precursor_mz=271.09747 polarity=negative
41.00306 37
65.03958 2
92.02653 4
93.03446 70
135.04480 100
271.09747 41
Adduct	[M-H]-
Formula	C16H16O4
Np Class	Shikimates and Phenylpropanoids / Flavonoids / Chalcones
Smiles	COc1cc(O)ccc1CCC(=O)c1ccc(O)cc1
Name	Loureirin C
Main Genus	Dracaena
Instrument	Orbitrap ID-X, MSn scans merged into one pseudo-MS2
Collision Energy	stepped or merged NCE 20/30/40/60
